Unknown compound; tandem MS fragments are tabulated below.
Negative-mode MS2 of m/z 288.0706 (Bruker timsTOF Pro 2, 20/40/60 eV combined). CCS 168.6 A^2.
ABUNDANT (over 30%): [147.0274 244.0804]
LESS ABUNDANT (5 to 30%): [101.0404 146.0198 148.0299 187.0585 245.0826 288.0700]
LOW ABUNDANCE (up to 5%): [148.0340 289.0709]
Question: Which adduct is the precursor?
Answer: [M-H]-
Question: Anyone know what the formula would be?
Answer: C15H15NO3S
Question: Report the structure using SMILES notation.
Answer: Cc1c(C(=O)N2CCCC2C(=O)O)sc2ccccc12
